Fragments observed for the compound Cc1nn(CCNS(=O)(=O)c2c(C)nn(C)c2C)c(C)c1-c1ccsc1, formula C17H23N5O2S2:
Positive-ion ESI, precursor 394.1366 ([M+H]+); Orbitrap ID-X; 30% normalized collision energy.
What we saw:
284.0524 (100, C11H14N3O2S2+), 111.0916 (30, C6H11N2+), 191.0637 (16, C10H11N2S+), 220.0903 (15, C11H14N3S+), 173.0379 (4, C6H9N2O2S+), 216.0630 (3)
